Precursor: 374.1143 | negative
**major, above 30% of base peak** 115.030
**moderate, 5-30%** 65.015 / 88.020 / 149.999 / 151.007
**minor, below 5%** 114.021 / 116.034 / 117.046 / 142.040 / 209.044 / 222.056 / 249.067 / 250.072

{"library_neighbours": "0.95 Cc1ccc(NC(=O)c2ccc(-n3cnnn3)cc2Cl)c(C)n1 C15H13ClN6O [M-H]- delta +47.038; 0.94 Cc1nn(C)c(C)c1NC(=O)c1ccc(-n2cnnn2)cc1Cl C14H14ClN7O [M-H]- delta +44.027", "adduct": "[M-H]-", "candidate_formulas": "C16H18ClN7O2 (+1.4 ppm), C15H18N7O3P (+1.9 ppm), C16H23F2N3OS2 (-9.3 ppm); 105 CHNOPSFCl formulas within 10 ppm", "formula": "C16H18ClN7O2", "smiles": "COCCn1nc(C)c(NC(=O)c2ccc(-n3cnnn3)cc2Cl)c1C", "instrument": "Bruker timsTOF Pro 2", "collision_energy": "60 eV", "ccs": "194.1"}
